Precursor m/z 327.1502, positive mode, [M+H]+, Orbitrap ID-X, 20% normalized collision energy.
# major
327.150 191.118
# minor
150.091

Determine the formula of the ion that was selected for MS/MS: C19H20FN2O2+. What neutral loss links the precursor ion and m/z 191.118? C8H5FO. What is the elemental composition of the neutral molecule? C19H19FN2O2. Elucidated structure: CC(=O)Nc1cccc2c1CCCN2C(=O)Cc1cccc(F)c1.
